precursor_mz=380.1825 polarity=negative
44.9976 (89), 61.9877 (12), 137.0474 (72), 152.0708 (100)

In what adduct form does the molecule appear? [M+HCOO]-
Deduce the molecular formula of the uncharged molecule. C17H25N3O4
What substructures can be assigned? methoxy, tertiary amine, urea, benzene ring
Proposed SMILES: COc1cc(NC(=O)NC2CN(C3CCOCC3)C2)cc(OC)c1
Instrument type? Orbitrap ID-X
Collision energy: NCE 60
